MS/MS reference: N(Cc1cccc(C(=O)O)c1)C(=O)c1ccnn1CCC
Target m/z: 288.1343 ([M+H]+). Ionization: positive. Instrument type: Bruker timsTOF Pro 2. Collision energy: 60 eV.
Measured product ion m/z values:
Peak m/z	Abund	assignment
77.039	1.000	C6H5+
79.055	0.358	C6H7+
89.039	0.309	C7H5+
91.055	0.200	C7H7+
95.024	0.458	C4H3N2O+
107.050	0.428	C7H7O+
117.034	0.074	C8H5O+
135.044	0.930	C8H7O2+
